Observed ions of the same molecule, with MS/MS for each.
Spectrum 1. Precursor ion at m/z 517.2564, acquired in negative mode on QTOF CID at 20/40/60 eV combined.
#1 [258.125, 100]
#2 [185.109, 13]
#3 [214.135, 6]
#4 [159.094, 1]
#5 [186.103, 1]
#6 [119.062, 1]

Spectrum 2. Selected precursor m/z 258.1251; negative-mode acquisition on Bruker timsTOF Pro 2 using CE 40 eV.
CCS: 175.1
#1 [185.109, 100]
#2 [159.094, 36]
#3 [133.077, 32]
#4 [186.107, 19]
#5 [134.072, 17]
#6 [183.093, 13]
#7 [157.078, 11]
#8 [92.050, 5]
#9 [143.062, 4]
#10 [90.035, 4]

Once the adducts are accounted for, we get 259.1318 from 517.2564 as [2M-H]-, 259.1324 from 258.1251 as [M-H]-.
1. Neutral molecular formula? C14H17N3O2
2. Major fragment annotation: from the [2M-H]- precursor, 258.125 C14H16N3O2-; 214.135 C13H16N3-; 185.109 C12H13N2-
3. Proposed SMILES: O=C(O)C1C2CCN(c3cc(C4CC4)ncn3)CC21
